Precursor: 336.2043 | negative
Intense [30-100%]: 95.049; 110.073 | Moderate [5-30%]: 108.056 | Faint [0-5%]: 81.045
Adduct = [M-H]-
Formula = C16H27N5O3
Precursor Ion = C16H26N5O3-
Fragments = 110.073 C5H8N3-; 108.056 C5H6N3-; 95.049 C6H7O-
Smiles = O1CCC(C(CNC(=O)Nc2cc(C)nn2C)N2CCOCC2)C1
Instrument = Bruker timsTOF Pro 2
Collision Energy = 60 eV
Ccs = 188.9
